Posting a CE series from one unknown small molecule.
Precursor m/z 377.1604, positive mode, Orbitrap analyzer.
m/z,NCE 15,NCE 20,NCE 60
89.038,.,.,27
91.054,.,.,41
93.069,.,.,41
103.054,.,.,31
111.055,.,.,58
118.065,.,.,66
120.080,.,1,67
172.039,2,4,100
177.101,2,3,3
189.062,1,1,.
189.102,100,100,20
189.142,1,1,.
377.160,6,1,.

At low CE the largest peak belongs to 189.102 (C11H13N2O+); by high CE, 172.039 (C10H6NO2+) is largest.
adduct: [M+H-H2O]+
formula: C21H22N4O4
smiles: Cn1cc2c(n1)C(O)CC1(CCN(C(=O)c3ccc(-c4cnco4)cc3)CC1)O2
name: 2'-methyl-1-[4-(1,3-oxazol-5-yl)benzoyl]-6',7'-dihydro-2'H-spiro[piperidine-4,5'-pyrano[3,2-c]pyrazol]-7'-ol
